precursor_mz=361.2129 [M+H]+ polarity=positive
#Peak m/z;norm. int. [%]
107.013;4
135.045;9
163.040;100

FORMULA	C20H28N2O4
FRAGMENTS	163.040 C9H7O3+; 135.045 C8H7O2+; 107.013 C6H3O2+
SMILES	CC(C)C(C)NC(=O)C1CCN(C(=O)c2ccc3c(c2)OCCO3)CC1
INSTRUMENT	Bruker timsTOF Pro 2
COLLISION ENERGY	40 eV
CCS	193.3
